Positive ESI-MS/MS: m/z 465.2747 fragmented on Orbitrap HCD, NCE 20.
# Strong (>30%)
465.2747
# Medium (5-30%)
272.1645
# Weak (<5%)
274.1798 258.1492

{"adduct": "[M+H]+", "neutral_mass": "464.2675", "candidate_formulas": "C28H36N2O4 (-0.2 ppm), C18H40ClF3N6S (-0.3 ppm), C24H40F3O3P (+1.5 ppm); 55 CHNOPSFCl formulas within 5 ppm", "formula": "C28H36N2O4", "fragments": "274.1798 C17H24NO2+, 272.1645 C17H22NO2+", "rdbe": "12", "class": "Emetine alkaloids", "groups": "phenol, methoxy, tertiary amine, benzene ring, piperidine", "smiles": "CCC1CN2CCc3cc(OC)c(OC)cc3C2CC1CC1=NCCc2cc(O)c(OC)cc21", "name": "Psychotrine", "main_family": "Rubiaceae"}
